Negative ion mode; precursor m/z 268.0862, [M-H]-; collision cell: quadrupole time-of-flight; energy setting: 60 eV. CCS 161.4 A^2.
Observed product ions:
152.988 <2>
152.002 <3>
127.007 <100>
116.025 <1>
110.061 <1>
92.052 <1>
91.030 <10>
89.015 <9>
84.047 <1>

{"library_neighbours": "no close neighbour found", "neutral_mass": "269.0931", "candidate_formulas": "C12H16ClN3O2 (+1.4 ppm), C10H15N5O2S (-4.3 ppm), C10H12F5N3 (-6.2 ppm), C13H11N5O2 (+8.2 ppm); 20 CHNOPSFCl formulas within 10 ppm", "formula": "C12H16ClN3O2", "fragments": "152.002 C6H3ClN3-; 127.007 C5H4ClN2-; 91.030 C5H3N2-; 89.015 C5HN2-", "smiles": "CC1(CO)CCCN1C(=O)Nc1cncc(Cl)c1"}
